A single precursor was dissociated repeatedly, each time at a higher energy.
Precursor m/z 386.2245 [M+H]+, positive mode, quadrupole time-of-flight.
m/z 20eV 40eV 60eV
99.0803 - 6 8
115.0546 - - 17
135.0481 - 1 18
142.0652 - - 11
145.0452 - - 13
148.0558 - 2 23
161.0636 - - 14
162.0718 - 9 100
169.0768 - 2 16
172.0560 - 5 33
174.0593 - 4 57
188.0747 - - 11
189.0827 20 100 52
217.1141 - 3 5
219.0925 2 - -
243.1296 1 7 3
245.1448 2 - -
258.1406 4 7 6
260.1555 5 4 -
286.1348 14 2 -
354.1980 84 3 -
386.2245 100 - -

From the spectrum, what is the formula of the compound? C22H28FN3O2. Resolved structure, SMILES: COCC1(CC(=O)N2Cc3cnn(-c4ccc(F)cc4)c3CC(C)(C)C2)CC1.
